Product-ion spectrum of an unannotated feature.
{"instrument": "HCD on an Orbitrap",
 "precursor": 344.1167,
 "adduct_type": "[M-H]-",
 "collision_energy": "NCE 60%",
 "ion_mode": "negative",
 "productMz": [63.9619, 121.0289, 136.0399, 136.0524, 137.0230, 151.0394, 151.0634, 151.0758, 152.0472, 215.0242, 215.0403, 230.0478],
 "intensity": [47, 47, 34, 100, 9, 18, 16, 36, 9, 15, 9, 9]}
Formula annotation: C15H23NO6S. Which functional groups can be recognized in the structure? carboxylic acid; methoxy; sulfonamide; benzene ring. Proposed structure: COc1cc(C)c(S(=O)(=O)NC(C(=O)O)C(C)(C)C)cc1OC.
